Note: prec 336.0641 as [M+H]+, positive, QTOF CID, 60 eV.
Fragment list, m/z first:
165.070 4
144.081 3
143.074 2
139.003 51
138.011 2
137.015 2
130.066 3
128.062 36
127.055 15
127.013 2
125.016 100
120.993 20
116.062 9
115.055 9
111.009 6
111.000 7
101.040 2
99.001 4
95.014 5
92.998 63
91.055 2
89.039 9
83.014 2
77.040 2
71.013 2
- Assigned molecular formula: C16H14ClNO5
- Proposed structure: O=C(O)c1coc(C(=O)NC2CCOC2c2ccc(Cl)cc2)c1
- Proper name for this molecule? 5-{[2-(4-chlorophenyl)oxolan-3-yl]carbamoyl}furan-3-carboxylic acid
